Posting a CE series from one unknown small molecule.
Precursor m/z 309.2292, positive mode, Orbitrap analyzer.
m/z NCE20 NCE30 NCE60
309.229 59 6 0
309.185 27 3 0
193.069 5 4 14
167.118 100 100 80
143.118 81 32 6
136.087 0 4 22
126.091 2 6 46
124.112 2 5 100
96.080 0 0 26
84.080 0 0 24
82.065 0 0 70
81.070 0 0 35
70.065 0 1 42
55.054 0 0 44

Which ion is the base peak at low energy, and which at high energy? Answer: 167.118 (C9H15N2O+) and 124.112 (C8H14N+), respectively.
{"adduct": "[M+H]+", "fragments": "167.118 C9H15N2O+, 143.118 C7H15N2O+, 136.087 C7H10N3+, 126.091 C7H12NO+, 124.112 C8H14N+, 96.080 C6H10N+, 84.080 C5H10N+, 82.065 C5H8N+", "formula": "C16H28N4O2", "smiles": "NC(=O)CC1CCN(C(=O)NC2CCN(C3CC3)CC2)CC1"}
